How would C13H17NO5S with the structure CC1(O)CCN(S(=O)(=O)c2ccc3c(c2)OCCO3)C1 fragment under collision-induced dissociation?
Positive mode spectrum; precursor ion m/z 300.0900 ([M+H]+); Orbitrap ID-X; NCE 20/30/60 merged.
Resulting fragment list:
{"mz": 199.0061, "i": 100} (C8H7O4S+)
{"mz": 107.0125, "i": 78} (C6H3O2+)
{"mz": 282.0797, "i": 44} (C13H16NO4S+)
{"mz": 153.0546, "i": 30}
{"mz": 151.0390, "i": 18}
{"mz": 62.0184, "i": 8}
{"mz": 82.0650, "i": 7} (C5H8N+)
{"mz": 125.0231, "i": 5}
{"mz": 84.0807, "i": 5} (C5H10N+)
{"mz": 95.0489, "i": 5} (C6H7O+)
{"mz": 79.0539, "i": 4} (C6H7+)
{"mz": 135.0443, "i": 4} (C8H7O2+)
{"mz": 79.0176, "i": 4} (C5H3O+)
{"mz": 217.0529, "i": 3}
{"mz": 55.0177, "i": 2} (C3H3O+)
{"mz": 178.0977, "i": 2}
